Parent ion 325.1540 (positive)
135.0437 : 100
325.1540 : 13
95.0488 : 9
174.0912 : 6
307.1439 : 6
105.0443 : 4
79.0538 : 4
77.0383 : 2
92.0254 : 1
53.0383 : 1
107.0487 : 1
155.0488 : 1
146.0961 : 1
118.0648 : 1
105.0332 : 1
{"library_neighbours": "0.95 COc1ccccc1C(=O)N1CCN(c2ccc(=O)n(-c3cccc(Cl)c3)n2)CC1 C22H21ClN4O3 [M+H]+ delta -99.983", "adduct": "[M+H]+", "candidate_formulas": "C11H21F5N2O3 (-1.6 ppm), C19H20N2O3 (-2.1 ppm), C12H25FN4OS2 (+4.1 ppm), C12H20N8OS (-4.2 ppm); 22 CHNOPSFCl formulas within 5 ppm", "formula": "C19H20N2O3", "smiles": "COc1ccccc1C(=O)NC1CCN(c2ccc(C)cc2)C1=O", "name": "2-methoxy-N-[1-(4-methylphenyl)-2-oxopyrrolidin-3-yl]benzamide", "instrument": "Orbitrap ID-X", "collision_energy": "stepped or merged NCE 20/30/60"}
